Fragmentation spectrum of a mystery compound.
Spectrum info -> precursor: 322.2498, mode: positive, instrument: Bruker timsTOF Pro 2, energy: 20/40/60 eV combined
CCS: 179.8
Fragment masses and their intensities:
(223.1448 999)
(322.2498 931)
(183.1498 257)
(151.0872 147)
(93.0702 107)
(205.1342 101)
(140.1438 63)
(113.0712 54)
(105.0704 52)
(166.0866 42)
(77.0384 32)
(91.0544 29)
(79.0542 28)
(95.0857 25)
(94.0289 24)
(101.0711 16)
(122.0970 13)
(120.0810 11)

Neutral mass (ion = [M+H]+): 322.2498 - 1.0073 = 321.2425 Da.
A 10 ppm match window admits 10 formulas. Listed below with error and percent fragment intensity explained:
C18H31N3O2 +2.8 ppm, 98%
C13H32ClN7 +5.5 ppm, 8%
C11H28FN9O +7.6 ppm, 27%
C13H29F2N7 -8.5 ppm, 6%
C23H31N -9.7 ppm, 16%
Since C18H31N3O2 explains more fragment intensity than any rival, it was chosen (+2.8 ppm, RDBE 5).
Taking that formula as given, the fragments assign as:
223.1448 C12H19N2O2+, loss of C6H13N
205.1342 C12H17N2O+, loss of C6H15NO
183.1498 C10H19N2O+, loss of C8H13NO
151.0872 C8H11N2O+, loss of C10H21NO
93.0702 C7H9+, loss of C11H23N3O2
The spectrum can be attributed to N-[1-(azepan-1-yl)propan-2-yl]-2-hydroxy-4-azatricyclo[4.2.1.0,3,7]nonane-4-carboxamide, C18H31N3O2, C1CCCN(CC(C)NC(=O)N2CC3CC4CC3C2C4O)CC1.
